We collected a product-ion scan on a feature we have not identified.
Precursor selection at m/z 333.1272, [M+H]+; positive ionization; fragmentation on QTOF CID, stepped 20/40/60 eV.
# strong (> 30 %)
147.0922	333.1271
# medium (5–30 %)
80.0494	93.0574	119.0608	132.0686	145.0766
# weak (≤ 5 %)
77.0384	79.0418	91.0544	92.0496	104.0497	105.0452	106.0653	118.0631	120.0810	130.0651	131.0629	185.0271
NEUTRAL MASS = 332.1195
PRECURSOR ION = C17H21N2O3S+
FRAGMENTS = 147.0922 C9H11N2+, 145.0766 C9H9N2+, 119.0608 C7H7N2+, 93.0574 C6H7N+, 80.0494 C5H6N+
FORMULA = C17H20N2O3S
RDBE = 9
GROUPS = methoxy, sulfonamide, benzene ring, pyridine, pyrrolidine
SMILES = COc1ccc(S(=O)(=O)N2CCCC2c2ccncc2)cc1C
